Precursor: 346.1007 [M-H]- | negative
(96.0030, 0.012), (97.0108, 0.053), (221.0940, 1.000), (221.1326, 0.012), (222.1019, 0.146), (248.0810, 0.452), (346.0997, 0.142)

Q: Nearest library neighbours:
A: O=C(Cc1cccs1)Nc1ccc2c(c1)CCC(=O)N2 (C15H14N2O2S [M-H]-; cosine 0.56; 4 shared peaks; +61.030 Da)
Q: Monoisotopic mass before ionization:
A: 347.1092
Q: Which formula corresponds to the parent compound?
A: C20H17N3OS
Q: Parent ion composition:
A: C20H16N3OS-
Q: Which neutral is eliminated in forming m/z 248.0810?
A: C5H6S
Q: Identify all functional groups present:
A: amide; benzene ring; thiophene; imidazole
Q: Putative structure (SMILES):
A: Cc1ccc2nc(-c3ccc(NC(=O)Cc4cccs4)cc3)[nH]c2c1
Q: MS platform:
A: Orbitrap ID-X
Q: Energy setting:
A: NCE 45
